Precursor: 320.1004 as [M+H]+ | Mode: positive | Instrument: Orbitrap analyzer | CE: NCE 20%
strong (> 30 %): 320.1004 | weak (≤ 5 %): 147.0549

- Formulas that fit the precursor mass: C16H12F3N3O (-0.4 ppm), C15H23Cl2NS (+0.9 ppm), C11H18FN5OS2 (-1.7 ppm); 31 CHNOPSFCl formulas within 5 ppm
- Chemical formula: C16H12F3N3O
- Best-matching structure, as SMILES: O=C(NCc1cccc(C(F)(F)F)c1)c1c[nH]c2ncccc12
- Annotated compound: N-{[3-(TRIFLUOROMETHYL)PHENYL]METHYL}-1H-PYRROLO[2,3-B]PYRIDINE-3-CARBOXAMIDE
